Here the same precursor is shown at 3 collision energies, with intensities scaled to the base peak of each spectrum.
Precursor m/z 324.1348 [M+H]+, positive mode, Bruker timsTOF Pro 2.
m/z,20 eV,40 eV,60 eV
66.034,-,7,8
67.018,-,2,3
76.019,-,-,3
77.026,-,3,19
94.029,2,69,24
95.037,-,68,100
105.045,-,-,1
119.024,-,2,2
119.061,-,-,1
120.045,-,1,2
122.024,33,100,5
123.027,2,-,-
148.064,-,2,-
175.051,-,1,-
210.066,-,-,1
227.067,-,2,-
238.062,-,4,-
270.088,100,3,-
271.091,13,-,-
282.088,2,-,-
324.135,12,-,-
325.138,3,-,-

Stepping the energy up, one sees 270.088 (C14H12N3O3+) lose its lead to 95.037 (C5H5NO+).
Annotate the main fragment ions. 270.088 C14H12N3O3+, 95.037 C5H5NO+, 94.029 C5H4NO+, 77.026 C5H3N+. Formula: C18H17N3O3. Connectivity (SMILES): COc1ccccc1-c1noc(-c2ccnc(OC3CCC3)c2)n1. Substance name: 2-cyclobutoxy-4-[3-(2-methoxyphenyl)-1,2,4-oxadiazol-5-yl]pyridine.
